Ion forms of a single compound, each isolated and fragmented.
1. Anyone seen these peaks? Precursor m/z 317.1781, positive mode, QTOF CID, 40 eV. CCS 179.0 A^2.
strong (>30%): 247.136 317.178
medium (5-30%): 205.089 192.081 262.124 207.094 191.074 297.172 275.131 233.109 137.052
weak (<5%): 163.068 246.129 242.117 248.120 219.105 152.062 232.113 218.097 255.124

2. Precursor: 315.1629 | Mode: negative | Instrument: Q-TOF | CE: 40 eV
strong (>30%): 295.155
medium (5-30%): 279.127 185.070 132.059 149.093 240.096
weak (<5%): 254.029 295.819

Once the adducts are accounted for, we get 316.1708 from 317.1781 as [M+H]+, 316.1702 from 315.1629 as [M-H]-.
FORMULA	C17H21FN4O
FRAGMENTS	from the [M+H]+ precursor, 297.172 C17H21N4O+; 262.124 C13H15FN4O+; 247.136 C13H16FN4+; 205.089 C10H10FN4+; 191.074 C9H8FN4+
SMILES	CCCC(=O)Nc1cc(-c2nnc3n2CCCCC3)ccc1F
